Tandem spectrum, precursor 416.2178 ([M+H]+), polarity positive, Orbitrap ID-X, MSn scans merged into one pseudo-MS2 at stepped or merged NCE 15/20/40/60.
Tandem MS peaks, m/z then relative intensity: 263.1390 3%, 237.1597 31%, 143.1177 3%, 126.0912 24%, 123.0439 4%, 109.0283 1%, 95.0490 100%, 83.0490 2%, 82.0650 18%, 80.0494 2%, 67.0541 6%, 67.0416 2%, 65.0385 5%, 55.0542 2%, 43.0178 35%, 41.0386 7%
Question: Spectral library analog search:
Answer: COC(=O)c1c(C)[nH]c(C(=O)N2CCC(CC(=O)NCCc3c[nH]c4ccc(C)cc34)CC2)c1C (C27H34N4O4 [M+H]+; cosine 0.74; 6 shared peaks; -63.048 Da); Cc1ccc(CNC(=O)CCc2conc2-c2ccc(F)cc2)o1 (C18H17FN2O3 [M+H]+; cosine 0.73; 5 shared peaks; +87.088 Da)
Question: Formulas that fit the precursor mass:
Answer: C22H29N3O5 (-0.5 ppm), C18H25F4N7 (-0.6 ppm), C16H30N7O4P (+2.0 ppm), C21H34ClNO5 (-4.9 ppm); 42 CHNOPSFCl formulas within 5 ppm
Question: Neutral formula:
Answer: C22H29N3O5
Question: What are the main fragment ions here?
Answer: 237.1597 C13H21N2O2+; 95.0490 C6H7O+; 43.0178 C2H3O+
Question: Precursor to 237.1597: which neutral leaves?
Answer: C9H9NO3
Question: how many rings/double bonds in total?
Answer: 10
Question: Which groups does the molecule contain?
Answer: ester; amide; methoxy; piperidine; furan
Question: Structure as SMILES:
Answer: COC(=O)c1c(C)[nH]c(C(=O)N2CCC(CC(=O)NCc3ccc(C)o3)CC2)c1C
